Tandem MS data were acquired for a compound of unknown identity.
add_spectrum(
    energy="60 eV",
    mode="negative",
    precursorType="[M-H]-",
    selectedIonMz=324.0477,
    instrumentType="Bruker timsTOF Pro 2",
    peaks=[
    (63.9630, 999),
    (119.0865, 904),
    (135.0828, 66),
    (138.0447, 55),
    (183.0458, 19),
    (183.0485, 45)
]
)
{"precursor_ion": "C15H15ClNO3S-", "fragments": "183.0485 C9H11O2S-; 119.0865 C9H11-; 63.9630 O2S-", "formula": "C15H16ClNO3S", "rdbe": "8", "name": "N-(5-chloro-2-hydroxyphenyl)-2,4,6-trimethylbenzene-1-sulfonamide", "smiles": "Cc1cc(C)c(S(=O)(=O)Nc2cc(Cl)ccc2O)c(C)c1"}
